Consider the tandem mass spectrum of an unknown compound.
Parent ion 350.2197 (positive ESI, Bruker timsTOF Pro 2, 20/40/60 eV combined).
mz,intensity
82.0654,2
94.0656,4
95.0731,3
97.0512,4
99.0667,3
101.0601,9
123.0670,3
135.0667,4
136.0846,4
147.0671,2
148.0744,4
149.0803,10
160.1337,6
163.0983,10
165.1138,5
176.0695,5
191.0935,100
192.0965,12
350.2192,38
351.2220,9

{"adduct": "[M+H]+", "formula": "C17H27N5O3", "smiles": "CC1=C(C(=O)NC(C)CCC(=O)OC(C)C)C(C)n2ncnc2N1C"}
